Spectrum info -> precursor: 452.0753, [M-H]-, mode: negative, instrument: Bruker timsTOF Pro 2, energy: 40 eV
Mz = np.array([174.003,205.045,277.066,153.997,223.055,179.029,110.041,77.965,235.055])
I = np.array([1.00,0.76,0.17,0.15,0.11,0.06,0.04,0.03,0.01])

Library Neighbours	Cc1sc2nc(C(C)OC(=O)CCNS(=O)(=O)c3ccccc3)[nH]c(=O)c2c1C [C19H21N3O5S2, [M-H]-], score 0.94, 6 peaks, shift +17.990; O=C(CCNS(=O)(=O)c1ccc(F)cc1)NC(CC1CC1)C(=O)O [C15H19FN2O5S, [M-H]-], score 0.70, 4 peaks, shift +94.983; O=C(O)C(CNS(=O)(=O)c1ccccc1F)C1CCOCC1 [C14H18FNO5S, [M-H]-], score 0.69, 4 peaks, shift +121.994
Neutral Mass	453.0828
Candidate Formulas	C19H20FN3O5S2 (-0.6 ppm), C14H20F5N3O4S2 (+2.3 ppm), C15H29Cl2NO6S2 (+2.7 ppm), C18H12F5N7S (+6.8 ppm), C21H25Cl2N3S2 (-9.1 ppm); 320 CHNOPSFCl formulas within 10 ppm
Formula	C19H20FN3O5S2
Smiles	Cc1sc2nc(C(C)OC(=O)CCNS(=O)(=O)c3ccccc3F)[nH]c(=O)c2c1C
